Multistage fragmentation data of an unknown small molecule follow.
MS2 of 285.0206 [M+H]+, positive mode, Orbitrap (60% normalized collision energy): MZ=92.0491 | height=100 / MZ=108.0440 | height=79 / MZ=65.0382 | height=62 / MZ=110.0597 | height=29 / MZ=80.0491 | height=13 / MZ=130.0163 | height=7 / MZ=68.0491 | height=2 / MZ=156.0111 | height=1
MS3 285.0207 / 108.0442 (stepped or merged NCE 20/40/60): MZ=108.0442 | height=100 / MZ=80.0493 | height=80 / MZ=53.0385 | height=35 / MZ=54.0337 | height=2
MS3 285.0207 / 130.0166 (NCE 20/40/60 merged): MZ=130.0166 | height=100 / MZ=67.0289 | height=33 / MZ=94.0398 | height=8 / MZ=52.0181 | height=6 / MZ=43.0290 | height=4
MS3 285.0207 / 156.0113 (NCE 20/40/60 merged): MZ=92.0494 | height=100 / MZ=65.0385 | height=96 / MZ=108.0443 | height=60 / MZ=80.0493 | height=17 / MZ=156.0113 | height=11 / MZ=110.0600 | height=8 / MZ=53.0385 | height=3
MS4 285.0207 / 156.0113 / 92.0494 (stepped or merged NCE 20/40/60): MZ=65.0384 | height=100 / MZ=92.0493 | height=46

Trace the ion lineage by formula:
C10H10ClN4O2S+, minus C6H5NO2S gives C4H5ClN3+
C10H10ClN4O2S+, minus C4H4ClN3 gives C6H6NO2S+, minus O2S gives C6H6N+
1. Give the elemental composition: C10H9ClN4O2S
2. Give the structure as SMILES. Nc1ccc(S(=O)(=O)Nc2ccc(Cl)nn2)cc1
3. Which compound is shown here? Sulfachloropyridazine
